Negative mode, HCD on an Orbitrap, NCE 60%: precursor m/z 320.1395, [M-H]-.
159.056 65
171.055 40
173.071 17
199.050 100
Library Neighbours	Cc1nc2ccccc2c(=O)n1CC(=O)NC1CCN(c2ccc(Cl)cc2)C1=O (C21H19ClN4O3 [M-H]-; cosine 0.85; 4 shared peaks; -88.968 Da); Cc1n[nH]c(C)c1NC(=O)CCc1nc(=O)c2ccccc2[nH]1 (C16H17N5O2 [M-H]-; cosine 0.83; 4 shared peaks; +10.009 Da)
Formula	C19H19N3O2
Smiles	CCc1ccccc1NC(=O)COc1nc(C)nc2ccccc12
